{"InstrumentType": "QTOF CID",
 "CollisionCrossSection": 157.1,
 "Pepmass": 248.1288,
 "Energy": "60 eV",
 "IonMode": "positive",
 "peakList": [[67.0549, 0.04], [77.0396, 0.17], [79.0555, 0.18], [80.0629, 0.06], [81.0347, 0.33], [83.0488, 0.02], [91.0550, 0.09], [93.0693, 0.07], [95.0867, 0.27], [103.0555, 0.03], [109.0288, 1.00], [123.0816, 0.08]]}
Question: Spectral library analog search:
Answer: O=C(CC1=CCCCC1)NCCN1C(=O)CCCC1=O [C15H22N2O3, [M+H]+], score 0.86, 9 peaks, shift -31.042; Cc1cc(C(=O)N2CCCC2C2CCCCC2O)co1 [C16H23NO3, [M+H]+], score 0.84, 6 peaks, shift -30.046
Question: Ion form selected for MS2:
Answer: [M+H-NH3]+
Question: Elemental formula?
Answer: C14H20N2O3
Question: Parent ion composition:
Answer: C14H18NO3+
Question: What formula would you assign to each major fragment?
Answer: 109.0288 C6H5O2+; 95.0867 C7H11+; 81.0347 C5H5O+
Question: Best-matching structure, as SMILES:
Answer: Cc1cc(C(=O)NC2(CC(N)=O)CCCCC2)co1
